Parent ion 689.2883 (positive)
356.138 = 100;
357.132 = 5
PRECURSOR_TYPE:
[2M+Na]+
Identify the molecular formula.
C17H20FN3O3
MS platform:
Bruker timsTOF Pro 2
CE:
60 eV
Collision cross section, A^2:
249.3
